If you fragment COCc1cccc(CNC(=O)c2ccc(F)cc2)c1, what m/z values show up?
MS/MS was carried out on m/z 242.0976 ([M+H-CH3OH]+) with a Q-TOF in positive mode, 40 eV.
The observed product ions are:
strong (>30%): 95.0293 [C6H4F+] 123.0246 [C7H4FO+]
medium (5-30%): 75.0229 [C6H3+] 119.0731 [C8H9N+]
weak (<5%): 74.0149 [C6H2+] 91.0546 [C7H7+] 92.0626 [C7H8+] 179.0851 183.0610 184.0674
Collision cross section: 150.6
